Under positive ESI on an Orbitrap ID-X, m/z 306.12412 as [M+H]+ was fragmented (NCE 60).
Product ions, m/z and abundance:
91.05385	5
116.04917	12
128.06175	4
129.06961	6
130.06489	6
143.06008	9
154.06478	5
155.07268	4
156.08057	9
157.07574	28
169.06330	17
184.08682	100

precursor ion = C18H16N3O2+
diagnostic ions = 91.05385 = benzyl/tropylium
formula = C18H15N3O2
groups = aniline nitrogen, benzene ring, pyrazole
smiles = Cc1cc2n(n1)C(c1ccc3c(c1)OCO3)Nc1ccccc1-2
name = 5-Benzo[1,3]dioxol-5-yl-2-methyl-5,6-dihydro-pyrazolo[1,5-c]quinazoline
